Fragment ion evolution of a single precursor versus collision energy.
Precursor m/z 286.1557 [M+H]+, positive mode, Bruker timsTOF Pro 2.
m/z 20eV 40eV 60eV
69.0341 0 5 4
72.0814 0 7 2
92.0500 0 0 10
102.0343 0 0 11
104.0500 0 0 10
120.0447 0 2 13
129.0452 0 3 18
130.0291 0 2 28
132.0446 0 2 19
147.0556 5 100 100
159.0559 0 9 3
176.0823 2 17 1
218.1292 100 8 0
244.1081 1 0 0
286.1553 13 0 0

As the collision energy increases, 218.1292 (C12H16N3O+) gives way to 147.0556 (C8H7N2O+) as the dominant ion.
fragments: 218.1292 C12H16N3O+; 176.0823 C9H10N3O+; 147.0556 C8H7N2O+; 130.0291 C8H4NO+; 129.0452 C8H5N2+; 92.0500 C6H6N+
formula: C16H19N3O2
smiles: CC(C)N(Cc1nc2ccccc2c(=O)[nH]1)C(=O)C1CC1
